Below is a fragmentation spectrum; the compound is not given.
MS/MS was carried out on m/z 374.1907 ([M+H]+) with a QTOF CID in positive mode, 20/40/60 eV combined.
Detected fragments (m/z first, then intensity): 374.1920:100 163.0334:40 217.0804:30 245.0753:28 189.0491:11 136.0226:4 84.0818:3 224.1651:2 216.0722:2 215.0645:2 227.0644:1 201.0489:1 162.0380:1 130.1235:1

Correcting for [M+H]+, the parent compound comes out at 374.1907 - 1.0073 = 373.1834 Da.
67 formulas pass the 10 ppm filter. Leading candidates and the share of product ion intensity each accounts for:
C20H27N3O2S +2.7 ppm, 100%
C12H23N9O5 +3.2 ppm, 97%
C19H29ClFNO3 +3.8 ppm, 96%
C18H29FNO4P +4.3 ppm, 96%
C13H27F3N5O2P -5.4 ppm, 71%
Best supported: C20H27N3O2S, mass error +2.7 ppm, RDBE 9.
MS2 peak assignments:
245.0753 C13H13N2OS+, loss of C7H15NO
217.0804 C12H13N2S+, loss of C8H15NO2
189.0491 C10H9N2S+, loss of C10H19NO2
163.0334 C8H7N2S+, loss of C12H21NO2
136.0226 C7H6NS+, loss of C13H22N2O2
Product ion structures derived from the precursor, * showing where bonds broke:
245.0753 *C(=O)C1CCN(c2nc3ccccc3s2)CC1
217.0804 *C1CCN(c2nc3ccccc3s2)CC1
136.0226 *c1nc2ccccc2s1
Output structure CCOC1CCN(C(=O)C2CCN(c3nc4ccccc4s3)CC2)CC1, formula C20H27N3O2S.
